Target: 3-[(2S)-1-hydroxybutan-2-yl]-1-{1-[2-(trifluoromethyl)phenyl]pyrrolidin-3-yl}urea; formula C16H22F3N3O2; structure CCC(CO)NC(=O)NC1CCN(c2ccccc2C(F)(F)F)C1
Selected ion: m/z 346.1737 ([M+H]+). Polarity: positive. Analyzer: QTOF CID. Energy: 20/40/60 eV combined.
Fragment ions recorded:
MZ:90.0917; intensity:9
MZ:127.0401; intensity:6
MZ:145.0268; intensity:19
MZ:154.0584; intensity:16
MZ:172.0420; intensity:32
MZ:174.0661; intensity:9
MZ:191.0986; intensity:3
MZ:194.0786; intensity:20
MZ:211.1054; intensity:7
MZ:212.0692; intensity:3
MZ:214.0848; intensity:100
MZ:231.1113; intensity:45
MZ:257.0906; intensity:55
MZ:286.1562; intensity:9
MZ:306.1619; intensity:4
MZ:346.1746; intensity:56
Ion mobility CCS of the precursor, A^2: 175.3
